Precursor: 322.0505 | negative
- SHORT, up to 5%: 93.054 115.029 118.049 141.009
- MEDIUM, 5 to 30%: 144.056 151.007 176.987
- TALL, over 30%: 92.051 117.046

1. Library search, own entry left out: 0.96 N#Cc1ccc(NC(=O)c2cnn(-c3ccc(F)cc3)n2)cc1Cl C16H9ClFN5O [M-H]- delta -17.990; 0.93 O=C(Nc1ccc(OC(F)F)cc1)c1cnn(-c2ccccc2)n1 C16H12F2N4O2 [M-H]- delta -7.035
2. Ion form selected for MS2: [M-H]-
3. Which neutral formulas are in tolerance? C16H10ClN5O (+1.2 ppm), C8H8F3N7O4 (-3.7 ppm), C12H18ClNO5S (-5.1 ppm), C8H19FNO7PS (-8.1 ppm), C16H15ClFNOS (+9.6 ppm); 82 CHNOPSFCl formulas within 10 ppm
4. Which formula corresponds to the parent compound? C16H10ClN5O
5. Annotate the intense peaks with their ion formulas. 151.007 C7H4ClN2-, 117.046 C7H5N2-, 92.051 C6H6N-
6. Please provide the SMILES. N#Cc1ccc(NC(=O)c2cnn(-c3ccccc3)n2)cc1Cl
7. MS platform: Bruker timsTOF Pro 2
8. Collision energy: 40 eV
9. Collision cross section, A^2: 177.4
